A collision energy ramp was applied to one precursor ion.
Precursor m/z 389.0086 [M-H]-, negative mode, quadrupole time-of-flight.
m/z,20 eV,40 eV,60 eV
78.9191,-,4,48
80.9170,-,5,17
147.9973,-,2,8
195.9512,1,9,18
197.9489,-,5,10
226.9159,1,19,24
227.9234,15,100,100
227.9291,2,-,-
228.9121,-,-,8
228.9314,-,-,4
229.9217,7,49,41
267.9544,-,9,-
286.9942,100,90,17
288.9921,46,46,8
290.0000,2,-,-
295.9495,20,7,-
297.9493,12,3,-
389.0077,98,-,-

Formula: C16H15BrN4OS
Smiles: CCC(Sc1nc2cc(Br)cnc2[nH]1)C(=O)Nc1ccccc1
